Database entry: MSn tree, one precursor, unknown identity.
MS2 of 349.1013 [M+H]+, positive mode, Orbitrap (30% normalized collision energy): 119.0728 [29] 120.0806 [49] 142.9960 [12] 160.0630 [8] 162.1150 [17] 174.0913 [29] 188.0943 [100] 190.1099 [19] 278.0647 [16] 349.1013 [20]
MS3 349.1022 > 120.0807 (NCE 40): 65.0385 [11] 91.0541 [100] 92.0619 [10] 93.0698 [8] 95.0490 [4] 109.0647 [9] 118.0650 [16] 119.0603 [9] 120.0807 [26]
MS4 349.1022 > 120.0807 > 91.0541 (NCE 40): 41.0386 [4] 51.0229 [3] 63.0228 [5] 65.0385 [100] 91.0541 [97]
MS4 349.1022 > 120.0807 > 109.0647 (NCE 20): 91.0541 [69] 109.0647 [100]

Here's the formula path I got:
C17H18FN2O3S+ -(C9H8FNO3S)-> C8H10N+ -(CH3N)-> C7H7+
{"formula": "C17H17FN2O3S", "smiles": "Cc1ccc(N2CCC(NS(=O)(=O)c3cccc(F)c3)C2=O)cc1", "name": "3-FLUORO-N-[1-(4-METHYLPHENYL)-2-OXOPYRROLIDIN-3-YL]BENZENE-1-SULFONAMIDE"}
